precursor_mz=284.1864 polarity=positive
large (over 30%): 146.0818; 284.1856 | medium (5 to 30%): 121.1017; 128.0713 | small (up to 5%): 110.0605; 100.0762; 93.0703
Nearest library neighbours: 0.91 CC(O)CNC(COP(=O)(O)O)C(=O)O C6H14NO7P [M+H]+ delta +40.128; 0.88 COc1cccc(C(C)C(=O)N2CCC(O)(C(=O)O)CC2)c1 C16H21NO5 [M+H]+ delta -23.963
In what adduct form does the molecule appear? [M+H]+
Formula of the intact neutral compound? C15H25NO4
Which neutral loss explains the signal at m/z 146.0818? C9H14O
What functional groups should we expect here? carboxylic acid; amide; alcohol; piperidine
SMILES: O=C(CCCC1CCCC1)N1CCC(O)(C(=O)O)CC1
MS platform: Bruker timsTOF Pro 2
Collision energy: 20 eV
